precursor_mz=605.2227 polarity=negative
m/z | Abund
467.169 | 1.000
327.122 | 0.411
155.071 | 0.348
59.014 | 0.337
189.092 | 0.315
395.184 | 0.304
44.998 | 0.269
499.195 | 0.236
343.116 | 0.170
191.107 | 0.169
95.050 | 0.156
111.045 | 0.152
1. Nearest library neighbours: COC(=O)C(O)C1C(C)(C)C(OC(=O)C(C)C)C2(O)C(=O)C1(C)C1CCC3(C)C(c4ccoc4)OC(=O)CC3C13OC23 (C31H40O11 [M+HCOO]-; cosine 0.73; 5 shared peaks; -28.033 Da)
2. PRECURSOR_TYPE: [M+HCOO]-
3. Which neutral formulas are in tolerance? C26H42ClN2O5PS (+0.8 ppm), C29H36O11 (-2.3 ppm), C28H43Cl2O5P (+3.5 ppm), C31H34Cl2N6 (+4.1 ppm), C28H34F2N4O4S (-4.3 ppm); 261 CHNOPSFCl formulas within 5 ppm
4. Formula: C29H36O11
5. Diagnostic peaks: 59.014 = acetate or sugar cross-ring ion
6. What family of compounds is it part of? Prenol lipids / Triterpenoids
7. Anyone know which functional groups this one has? ester, lactone, ketone, alcohol, methoxy, furan, epoxide
8. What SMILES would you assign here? COC(=O)C(O)C1C(C)(C)C(OC(C)=O)C2(O)C(=O)C1(C)C1CCC3(C)C(c4ccoc4)OC(=O)CC3C13OC23
9. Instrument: Orbitrap ID-X, MSn scans merged into one pseudo-MS2
10. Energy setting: stepped or merged NCE 15/20/40/60
